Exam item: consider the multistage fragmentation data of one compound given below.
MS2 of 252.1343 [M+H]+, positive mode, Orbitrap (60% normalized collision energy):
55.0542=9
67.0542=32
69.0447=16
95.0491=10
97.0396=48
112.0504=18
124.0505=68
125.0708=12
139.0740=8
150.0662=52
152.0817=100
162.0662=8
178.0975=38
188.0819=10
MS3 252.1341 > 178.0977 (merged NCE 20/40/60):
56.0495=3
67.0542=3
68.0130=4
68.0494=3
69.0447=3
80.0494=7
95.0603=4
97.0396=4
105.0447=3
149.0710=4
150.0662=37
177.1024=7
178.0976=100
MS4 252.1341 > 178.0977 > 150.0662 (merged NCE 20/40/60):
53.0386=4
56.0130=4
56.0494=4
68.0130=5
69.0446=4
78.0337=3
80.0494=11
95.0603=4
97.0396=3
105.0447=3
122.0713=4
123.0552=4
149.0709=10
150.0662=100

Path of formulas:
C12H18N3O3+ -(C3H6O2)-> C9H12N3O+ -(C2H4)-> C7H8N3O+
Molecular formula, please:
C12H17N3O3
Any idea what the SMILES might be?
C1CC(C(=O)O)CCN1c1nccn(CC)c1=O
